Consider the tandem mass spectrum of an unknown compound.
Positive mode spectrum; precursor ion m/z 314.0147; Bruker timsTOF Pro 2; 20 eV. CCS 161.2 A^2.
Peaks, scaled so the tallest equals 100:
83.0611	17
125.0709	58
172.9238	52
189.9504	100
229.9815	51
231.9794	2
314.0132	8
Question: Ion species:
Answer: [M+H]+
Question: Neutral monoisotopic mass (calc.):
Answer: 313.0062
Question: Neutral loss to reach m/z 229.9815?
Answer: C3H4N2O
Question: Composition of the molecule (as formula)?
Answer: C11H12BrN3O3
Question: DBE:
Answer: 7
Question: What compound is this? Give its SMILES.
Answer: Cc1nc(C(C)(C)NC(=O)c2ccc(Br)o2)no1
Question: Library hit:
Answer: 5-bromo-N-[2-(5-methyl-1,2,4-oxadiazol-3-yl)propan-2-yl]furan-2-carboxamide
